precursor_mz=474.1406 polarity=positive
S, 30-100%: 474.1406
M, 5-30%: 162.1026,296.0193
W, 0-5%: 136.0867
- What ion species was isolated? [M+H]+
- Molecular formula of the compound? C22H21F2N5O3S
- Assign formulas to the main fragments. 296.0193 C13H8F2NO3S+, 162.1026 C9H12N3+
- Predicted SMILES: Nc1nccc(C2CCCN(C(=O)c3cccc(NS(=O)(=O)c4ccc(F)c(F)c4)c3)C2)n1
- MS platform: Orbitrap ID-X
- Collision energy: NCE 20
